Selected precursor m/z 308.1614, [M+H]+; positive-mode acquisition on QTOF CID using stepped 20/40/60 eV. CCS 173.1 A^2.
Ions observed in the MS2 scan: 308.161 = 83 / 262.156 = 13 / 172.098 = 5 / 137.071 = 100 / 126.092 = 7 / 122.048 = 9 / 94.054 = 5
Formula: C15H21N3O4
Groups: carboxylic acid, amide, pyrrolidine, pyrazole
Smiles: CC(C)c1cc(C(=O)N2CC3COCCC3(C(=O)O)C2)n[nH]1
